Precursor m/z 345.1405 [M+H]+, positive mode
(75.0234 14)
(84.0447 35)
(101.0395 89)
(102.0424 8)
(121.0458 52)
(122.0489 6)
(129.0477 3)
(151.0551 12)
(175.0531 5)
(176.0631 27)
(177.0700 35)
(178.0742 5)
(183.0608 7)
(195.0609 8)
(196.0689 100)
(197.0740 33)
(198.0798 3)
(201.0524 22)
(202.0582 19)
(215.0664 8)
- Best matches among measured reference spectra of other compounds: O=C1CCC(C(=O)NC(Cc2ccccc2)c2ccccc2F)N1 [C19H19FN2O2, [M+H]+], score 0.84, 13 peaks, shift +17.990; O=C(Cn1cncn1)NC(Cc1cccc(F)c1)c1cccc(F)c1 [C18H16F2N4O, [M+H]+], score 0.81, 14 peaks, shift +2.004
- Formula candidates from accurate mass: C9H25ClN8S2 (0.0 ppm), C19H18F2N2O2 (-1.2 ppm), C14H21FN4O3S (+4.0 ppm), C10H24N4O7S (-9.7 ppm); 72 CHNOPSFCl formulas within 10 ppm
- Which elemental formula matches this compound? C19H18F2N2O2
- Name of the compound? (2R)-N-[1,2-bis(3-fluorophenyl)ethyl]-5-oxopyrrolidine-2-carboxamide
- Candidate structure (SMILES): O=C1CCC(C(=O)NC(Cc2cccc(F)c2)c2cccc(F)c2)N1
- Instrument: Bruker timsTOF Pro 2
- CE: 60 eV
- Collision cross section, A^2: 181.3
